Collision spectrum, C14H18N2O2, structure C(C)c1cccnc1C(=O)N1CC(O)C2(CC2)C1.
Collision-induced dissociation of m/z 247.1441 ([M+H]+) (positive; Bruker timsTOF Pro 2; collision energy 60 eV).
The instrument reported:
106.066[100%] C7H8N+, 78.034[71%] C5H4N+, 77.039[57%] C6H5+, 79.055[16%] C6H7+, 80.050[13%] C5H6N+, 104.050[3%] C7H6N+
Ion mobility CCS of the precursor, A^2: 154.8
